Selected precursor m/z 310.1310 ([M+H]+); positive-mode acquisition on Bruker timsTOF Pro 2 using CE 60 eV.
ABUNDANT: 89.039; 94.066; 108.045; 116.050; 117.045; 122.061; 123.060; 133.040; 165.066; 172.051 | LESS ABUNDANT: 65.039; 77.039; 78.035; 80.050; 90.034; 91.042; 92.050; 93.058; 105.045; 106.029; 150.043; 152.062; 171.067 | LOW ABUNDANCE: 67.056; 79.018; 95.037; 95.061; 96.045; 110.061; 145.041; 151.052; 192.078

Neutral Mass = 309.1226
Precursor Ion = C16H16N5O2+
Fragments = 172.051 C9H6N3O+, 165.066 C8H9N2O2+, 133.040 C7H5N2O+, 122.061 C7H8NO+, 117.045 C7H5N2+, 108.045 C6H6NO+, 94.066 C6H8N+, 91.042 C6H5N+
Diagnostic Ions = 77.039 = phenyl
Formula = C16H15N5O2
Rdbe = 12
Groups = amide, methoxy, benzene ring, pyridine
Smiles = COc1ccc(CNC(=O)c2cnn(-c3ccccc3)n2)cn1
